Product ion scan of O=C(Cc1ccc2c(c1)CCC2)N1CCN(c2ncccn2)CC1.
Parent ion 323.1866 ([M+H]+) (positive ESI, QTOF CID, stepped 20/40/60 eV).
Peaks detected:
80.0497 4
91.0544 23
95.0604 5
96.0564 3
115.0546 7
116.0624 13
122.0717 87
129.0705 7
131.0860 95
148.0873 5
165.1141 100
323.1867 51
